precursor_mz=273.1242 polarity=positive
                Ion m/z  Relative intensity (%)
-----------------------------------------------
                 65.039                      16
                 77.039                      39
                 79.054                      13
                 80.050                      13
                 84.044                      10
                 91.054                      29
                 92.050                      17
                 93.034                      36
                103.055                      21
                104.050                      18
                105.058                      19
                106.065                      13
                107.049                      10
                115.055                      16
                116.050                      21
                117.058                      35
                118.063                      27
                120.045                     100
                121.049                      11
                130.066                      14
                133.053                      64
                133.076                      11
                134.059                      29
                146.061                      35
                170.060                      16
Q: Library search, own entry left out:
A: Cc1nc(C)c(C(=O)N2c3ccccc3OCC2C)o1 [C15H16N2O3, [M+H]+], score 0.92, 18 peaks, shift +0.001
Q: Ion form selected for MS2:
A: [M+H]+
Q: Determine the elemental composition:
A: C15H16N2O3
Q: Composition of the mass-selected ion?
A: C15H17N2O3+
Q: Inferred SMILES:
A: C(=O)(c1oc(C)nc1C)N1CC(C)Oc2ccccc21
Q: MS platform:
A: Bruker timsTOF Pro 2
Q: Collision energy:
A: 60 eV
Q: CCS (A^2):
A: 163.0
